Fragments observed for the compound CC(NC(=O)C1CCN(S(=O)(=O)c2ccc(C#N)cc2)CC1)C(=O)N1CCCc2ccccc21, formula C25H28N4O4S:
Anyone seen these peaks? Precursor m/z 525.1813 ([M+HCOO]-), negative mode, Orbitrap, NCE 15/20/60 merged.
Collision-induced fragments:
mz,intensity,formula
102.034,17,C7H4N-
117.045,18,
118.029,23,C7H4NO-
132.081,26,C9H10N-
165.996,40,C7H4NO2S-
181.007,24,C7H5N2O2S-
185.107,18,
210.103,18,
238.134,13,C15H16N3-
282.124,15,
346.087,100,
479.176,43,
